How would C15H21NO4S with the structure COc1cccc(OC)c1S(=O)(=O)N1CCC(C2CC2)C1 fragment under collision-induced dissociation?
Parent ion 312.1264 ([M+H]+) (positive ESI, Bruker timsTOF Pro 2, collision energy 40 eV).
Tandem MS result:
ion at 77.0400, 99 C6H5+;
ion at 79.0555, 17 C6H7+;
ion at 81.0710, 7 C6H9+;
ion at 85.0121, 12;
ion at 91.0553, 11 C7H7+;
ion at 92.0269, 44 C6H4O+;
ion at 94.0423, 23 C6H6O+;
ion at 105.0344, 11 C7H5O+;
ion at 107.0138, 31;
ion at 107.0501, 100 C7H7O+;
ion at 109.0659, 27 C7H9O+;
ion at 110.0375, 10;
ion at 110.0973, 24 C7H12N+;
ion at 113.0066, 42;
ion at 122.0373, 59 C7H6O2+;
ion at 125.0604, 18 C7H9O2+;
ion at 141.0014, 64 C6H5O2S+;
ion at 153.0556, 36;
ion at 171.0120, 16 C7H7O3S+;
ion at 201.0223, 12 C8H9O4S+
